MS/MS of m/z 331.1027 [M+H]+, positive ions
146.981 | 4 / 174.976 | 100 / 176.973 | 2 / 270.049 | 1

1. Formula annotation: C15H17ClF2N2O2
2. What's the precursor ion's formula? C15H18ClF2N2O2+
3. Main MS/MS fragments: 174.976 C7H2ClF2O+; 146.981 C6H2ClF2+
4. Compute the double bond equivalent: 7
5. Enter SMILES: NC(=O)CC1CCCN(C(=O)c2cc(F)c(Cl)cc2F)CC1
6. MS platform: Bruker timsTOF Pro 2
7. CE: 40 eV
8. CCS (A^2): 170.9
